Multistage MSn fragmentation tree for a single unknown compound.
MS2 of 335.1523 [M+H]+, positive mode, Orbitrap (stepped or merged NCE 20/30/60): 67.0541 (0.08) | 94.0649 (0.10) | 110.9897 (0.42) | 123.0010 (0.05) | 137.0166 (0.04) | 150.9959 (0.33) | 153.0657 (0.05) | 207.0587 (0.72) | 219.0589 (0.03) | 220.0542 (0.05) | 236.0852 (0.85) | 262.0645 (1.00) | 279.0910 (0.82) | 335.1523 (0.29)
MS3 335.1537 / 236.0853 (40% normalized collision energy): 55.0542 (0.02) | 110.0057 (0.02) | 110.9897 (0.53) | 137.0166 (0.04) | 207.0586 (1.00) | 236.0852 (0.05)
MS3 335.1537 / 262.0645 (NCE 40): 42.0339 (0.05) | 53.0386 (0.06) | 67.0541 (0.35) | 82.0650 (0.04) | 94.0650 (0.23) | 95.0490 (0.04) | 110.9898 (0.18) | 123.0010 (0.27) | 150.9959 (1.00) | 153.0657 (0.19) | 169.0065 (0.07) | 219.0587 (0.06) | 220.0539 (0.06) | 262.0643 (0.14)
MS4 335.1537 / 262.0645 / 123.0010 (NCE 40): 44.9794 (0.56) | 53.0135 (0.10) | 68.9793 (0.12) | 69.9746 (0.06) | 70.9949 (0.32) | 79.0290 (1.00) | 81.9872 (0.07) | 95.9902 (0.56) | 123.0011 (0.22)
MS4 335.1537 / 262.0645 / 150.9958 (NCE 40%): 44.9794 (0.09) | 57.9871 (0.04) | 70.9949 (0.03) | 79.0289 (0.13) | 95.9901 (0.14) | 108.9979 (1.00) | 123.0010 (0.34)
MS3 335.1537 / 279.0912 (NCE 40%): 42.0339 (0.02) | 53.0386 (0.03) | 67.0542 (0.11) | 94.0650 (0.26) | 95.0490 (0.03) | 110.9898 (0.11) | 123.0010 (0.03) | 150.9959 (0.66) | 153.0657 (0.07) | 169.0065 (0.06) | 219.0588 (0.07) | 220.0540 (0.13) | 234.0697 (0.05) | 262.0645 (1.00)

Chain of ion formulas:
C16H23N4O2S+, minus C5H9NO gives C11H14N3OS+
C16H23N4O2S+, minus C4H11N gives C12H12N3O2S+, minus C7H9NO2 gives C5H3N2S+
C16H23N4O2S+, minus C4H11N gives C12H12N3O2S+, minus C6H9NO gives C6H3N2OS+
C16H23N4O2S+, minus C4H8 gives C12H15N4O2S+
1. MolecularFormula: C16H22N4O2S
2. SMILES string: CC(C)(C)NC(=O)N1CCCC(c2nnc(-c3ccsc3)o2)C1
